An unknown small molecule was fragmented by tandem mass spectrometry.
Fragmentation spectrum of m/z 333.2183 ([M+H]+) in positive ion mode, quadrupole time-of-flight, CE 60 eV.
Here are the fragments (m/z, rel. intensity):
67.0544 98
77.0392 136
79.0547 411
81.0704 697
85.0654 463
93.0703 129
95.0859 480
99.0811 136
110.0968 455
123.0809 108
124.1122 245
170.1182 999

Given [M+H]+, one obtains M = 333.2183 - 1.0073 = 332.2110 Da.
The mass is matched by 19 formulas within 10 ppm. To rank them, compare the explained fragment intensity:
C12H28N8OS +1.0 ppm, 100%
C19H28N2O3 +3.1 ppm, 100%
C13H29N6O2P +6.2 ppm, 100%
C12H25FN8O2 +7.7 ppm, 100%
Equal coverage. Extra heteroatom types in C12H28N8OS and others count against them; C19H28N2O3 stands (+3.1 ppm, RDBE 7).
Main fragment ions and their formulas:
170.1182 C9H16NO2+, loss of C10H13NO
110.0968 C7H12N+, loss of C12H17NO3
95.0859 C7H11+, loss of C12H18N2O3
85.0654 C5H9O+, loss of C14H20N2O2
81.0704 C6H9+, loss of C13H20N2O3
Here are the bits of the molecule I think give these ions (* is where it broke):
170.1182 *CN1CCCC(CC(=O)O)CC1
Spectrum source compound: Cc1ccccc1CCNC(=O)CN1CCCC(CC(=O)O)CC1, C19H28N2O3.
